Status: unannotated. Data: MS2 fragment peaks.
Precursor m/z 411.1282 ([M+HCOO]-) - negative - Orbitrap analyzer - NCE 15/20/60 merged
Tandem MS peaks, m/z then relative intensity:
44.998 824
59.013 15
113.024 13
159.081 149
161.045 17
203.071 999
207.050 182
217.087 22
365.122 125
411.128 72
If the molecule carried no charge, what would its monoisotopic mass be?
366.1315
Identify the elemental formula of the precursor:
C19H23O10-
Assign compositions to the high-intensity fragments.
207.050 C7H11O7-; 203.071 C12H11O3-; 44.998 CHO2-
The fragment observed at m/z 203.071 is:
C12H11O3-
What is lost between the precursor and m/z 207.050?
C12H12O3
Which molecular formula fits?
C18H22O8
Ring/double-bond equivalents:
8
What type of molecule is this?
Organic oxygen compounds > Organooxygen compounds > Carbohydrates and carbohydrate conjugates
Can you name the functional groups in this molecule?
ester; alcohol; glycoside; benzene ring
Molecular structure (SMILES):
C=C(C)C1Cc2cc(C(=O)OC3OC(CO)C(O)C(O)C3O)ccc2O1
